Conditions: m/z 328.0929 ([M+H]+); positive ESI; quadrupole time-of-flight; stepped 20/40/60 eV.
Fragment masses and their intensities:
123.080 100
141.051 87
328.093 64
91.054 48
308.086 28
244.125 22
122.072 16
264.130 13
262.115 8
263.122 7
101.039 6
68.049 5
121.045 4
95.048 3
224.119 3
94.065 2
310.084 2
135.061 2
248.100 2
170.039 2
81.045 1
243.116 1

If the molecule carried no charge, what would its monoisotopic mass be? 327.0853
Give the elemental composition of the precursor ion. C14H16F2N3O2S+
Product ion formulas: 308.086 C14H15FN3O2S+; 141.051 C8H7F2+; 122.072 C6H8N3+; 101.039 C8H5+; 91.054 C7H7+
Suggest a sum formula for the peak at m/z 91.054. C7H7+
What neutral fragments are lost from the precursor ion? FH (hydrogen fluoride) to 308.086
Identify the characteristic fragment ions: 91.054 = benzyl/tropylium
Formula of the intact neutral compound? C14H15F2N3O2S
Double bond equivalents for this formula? 8
Please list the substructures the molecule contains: benzene ring
SMILES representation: O=S(=O)(Cc1ccc(C(F)F)cc1)Cc1nc(C2CC2)n[nH]1
